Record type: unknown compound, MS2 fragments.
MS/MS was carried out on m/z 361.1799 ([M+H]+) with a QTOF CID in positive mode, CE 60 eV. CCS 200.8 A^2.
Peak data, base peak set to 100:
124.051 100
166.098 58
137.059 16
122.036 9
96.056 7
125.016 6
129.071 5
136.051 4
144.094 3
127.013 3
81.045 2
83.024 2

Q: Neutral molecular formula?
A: C19H25ClN4O
Q: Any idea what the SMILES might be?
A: n1(C)nc(CCC)cc1NC(=O)N1CCC(c2ccc(Cl)cc2)CC1
Q: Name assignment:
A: 4-(4-chlorophenyl)-N-(1-methyl-3-propyl-1H-pyrazol-5-yl)piperidine-1-carboxamide
